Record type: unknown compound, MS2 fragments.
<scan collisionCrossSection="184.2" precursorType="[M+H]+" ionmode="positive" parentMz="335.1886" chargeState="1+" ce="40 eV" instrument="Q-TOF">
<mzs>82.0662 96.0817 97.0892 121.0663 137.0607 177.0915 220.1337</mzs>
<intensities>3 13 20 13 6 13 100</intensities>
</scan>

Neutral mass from [M+H]+: 335.1886 - 1.0073 = 334.1813 Da.
formula_candidates=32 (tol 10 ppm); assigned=C17H23FN4O2; error=+2.5 ppm; rdbe=8
Subformula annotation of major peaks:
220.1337 C13H18NO2+, loss of C4H6FN3
177.0915 C11H13O2+, loss of C6H11FN4
137.0607 C8H9O2+, loss of C9H15FN4
97.0892 C6H11N+, loss of C11H13FN3O2
96.0817 C6H10N+, loss of C11H14FN3O2
Hence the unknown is COc1ccc(OC2CCN(Cc3ncnn3CCF)CC2)cc1, corresponding to C17H23FN4O2.
